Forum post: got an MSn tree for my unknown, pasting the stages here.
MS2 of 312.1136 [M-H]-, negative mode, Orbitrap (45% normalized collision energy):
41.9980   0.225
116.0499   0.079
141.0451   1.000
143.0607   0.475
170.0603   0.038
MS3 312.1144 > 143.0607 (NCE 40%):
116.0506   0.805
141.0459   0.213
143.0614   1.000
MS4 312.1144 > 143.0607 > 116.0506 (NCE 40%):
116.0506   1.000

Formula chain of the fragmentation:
C20H14N3O- -(C11H7NO)-> C9H7N2- -(CHN)-> C8H6N-
Q: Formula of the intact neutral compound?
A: C20H15N3O
Q: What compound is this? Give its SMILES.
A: O=C(NN=Cc1c[nH]c2ccccc12)c1cccc2ccccc12
Q: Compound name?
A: N'-(1H-indol-3-ylmethylene)-1-naphthohydrazide
